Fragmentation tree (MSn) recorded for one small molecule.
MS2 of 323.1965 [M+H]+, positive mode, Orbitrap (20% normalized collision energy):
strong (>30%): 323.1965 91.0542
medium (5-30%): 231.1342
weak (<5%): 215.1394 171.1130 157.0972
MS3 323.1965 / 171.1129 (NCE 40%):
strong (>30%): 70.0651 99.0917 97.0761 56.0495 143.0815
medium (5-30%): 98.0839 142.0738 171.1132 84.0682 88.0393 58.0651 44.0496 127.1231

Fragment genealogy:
C17H27N2O4+, minus C9H12O2 gives C8H15N2O2+
Formula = C17H26N2O4
Smiles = CCOC(=O)N1CCN(CC(O)COCc2ccccc2)CC1
